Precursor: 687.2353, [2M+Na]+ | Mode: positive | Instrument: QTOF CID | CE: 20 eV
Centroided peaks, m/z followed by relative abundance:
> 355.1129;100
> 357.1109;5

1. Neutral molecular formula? C14H24N2O3S2
2. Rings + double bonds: 4
